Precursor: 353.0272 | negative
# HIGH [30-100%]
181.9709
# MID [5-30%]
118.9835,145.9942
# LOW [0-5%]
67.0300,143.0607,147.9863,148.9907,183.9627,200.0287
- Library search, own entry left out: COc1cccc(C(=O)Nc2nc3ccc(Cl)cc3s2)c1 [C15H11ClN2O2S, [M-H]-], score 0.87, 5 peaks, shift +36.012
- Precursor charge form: [M-H]-
- Identify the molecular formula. C17H11ClN4OS
- Assigned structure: O=C(Nc1nc2ccc(Cl)cc2s1)c1cccc(-n2cccn2)c1
- Instrument: Bruker timsTOF Pro 2
- Collision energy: 60 eV
- Collision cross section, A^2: 183.9
